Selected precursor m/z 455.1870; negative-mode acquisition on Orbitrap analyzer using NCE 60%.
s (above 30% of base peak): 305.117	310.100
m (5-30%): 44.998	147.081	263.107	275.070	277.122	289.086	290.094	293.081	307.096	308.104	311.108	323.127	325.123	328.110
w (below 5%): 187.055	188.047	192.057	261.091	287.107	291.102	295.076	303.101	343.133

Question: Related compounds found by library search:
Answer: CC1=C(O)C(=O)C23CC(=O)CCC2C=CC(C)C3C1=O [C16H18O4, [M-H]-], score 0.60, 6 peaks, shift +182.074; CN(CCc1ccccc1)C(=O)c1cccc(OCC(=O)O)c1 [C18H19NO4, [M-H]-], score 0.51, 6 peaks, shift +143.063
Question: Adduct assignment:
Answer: [M+HCOO]-
Question: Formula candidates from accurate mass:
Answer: C17H28F6O4 (-0.9 ppm), C12H26N8O8 (+3.5 ppm), C22H28F2O5 (-4.1 ppm); 62 CHNOPSFCl formulas within 5 ppm
Question: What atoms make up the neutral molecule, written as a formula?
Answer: C22H28F2O5
Question: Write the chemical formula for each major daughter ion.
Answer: 147.081 C10H11O-
Question: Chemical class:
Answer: Hydroxysteroids
Question: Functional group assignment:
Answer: ketone, alcohol, steroid-type tetracycle
Question: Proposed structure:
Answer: CC1CC2C3CC(F)C4=CC(=O)C=CC4(C)C3(F)C(O)CC2(C)C1(O)C(=O)CO
